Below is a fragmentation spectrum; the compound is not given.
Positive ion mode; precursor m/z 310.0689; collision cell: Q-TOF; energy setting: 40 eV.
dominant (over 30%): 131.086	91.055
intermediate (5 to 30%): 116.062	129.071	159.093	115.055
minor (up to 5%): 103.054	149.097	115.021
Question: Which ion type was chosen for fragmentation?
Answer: [M+H]+
Question: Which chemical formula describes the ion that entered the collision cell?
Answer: C13H16N3O2S2+
Question: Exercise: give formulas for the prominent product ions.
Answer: 131.086 C10H11+; 129.071 C10H9+; 116.062 C9H8+; 115.055 C9H7+; 91.055 C7H7+
Question: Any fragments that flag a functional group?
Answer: 91.055 = benzyl/tropylium
Question: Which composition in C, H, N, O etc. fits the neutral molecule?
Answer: C13H15N3O2S2
Question: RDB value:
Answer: 8
Question: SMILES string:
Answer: Cc1nnc(NS(=O)(=O)c2ccc3c(c2)CCCC3)s1
